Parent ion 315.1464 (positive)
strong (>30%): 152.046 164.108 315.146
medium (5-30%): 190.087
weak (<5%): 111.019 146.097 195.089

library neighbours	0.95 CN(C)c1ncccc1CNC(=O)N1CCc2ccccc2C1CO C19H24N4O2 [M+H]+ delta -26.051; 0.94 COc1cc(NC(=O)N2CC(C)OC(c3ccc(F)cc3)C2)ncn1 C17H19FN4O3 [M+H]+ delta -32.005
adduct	[M+H]+
candidate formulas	C16H18N4O3 (+3.9 ppm), C16H18F4N2 (-4.7 ppm), C11H24FN2O5P (-5.0 ppm), C11H27ClN4S2 (+8.1 ppm), C15H22O7 (+8.2 ppm); 40 CHNOPSFCl formulas within 10 ppm
formula	C16H18N4O3
fragments	190.087 C11H12NO2+, 164.108 C10H14NO+, 152.046 C6H6N3O2+, 146.097 C10H12N+
smiles	COc1cc(NC(=O)N2CCOC(c3ccccc3)C2)ncn1
instrument	Bruker timsTOF Pro 2
collision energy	20 eV
